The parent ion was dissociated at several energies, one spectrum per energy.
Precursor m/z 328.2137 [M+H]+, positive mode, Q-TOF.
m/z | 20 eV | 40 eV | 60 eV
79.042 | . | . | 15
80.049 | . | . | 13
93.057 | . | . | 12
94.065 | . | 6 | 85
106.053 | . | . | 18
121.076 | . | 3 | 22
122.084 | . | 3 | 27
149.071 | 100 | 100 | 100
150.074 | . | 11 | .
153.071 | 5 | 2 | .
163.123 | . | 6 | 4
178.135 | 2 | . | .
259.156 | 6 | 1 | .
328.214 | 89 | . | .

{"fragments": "149.071 C8H9N2O+, 122.084 C7H10N2+, 121.076 C7H9N2+, 106.053 C6H6N2+, 94.065 C6H8N+, 93.057 C6H7N+, 80.049 C5H6N+, 79.042 C5H5N+", "formula": "C18H25N5O", "smiles": "c1(C)nn(C)c(C)c1C1CCCN1C(=O)c1ccc(N(C)C)nc1", "name": "N,N-dimethyl-5-[2-(1,3,5-trimethyl-1H-pyrazol-4-yl)pyrrolidine-1-carbonyl]pyridin-2-amine"}
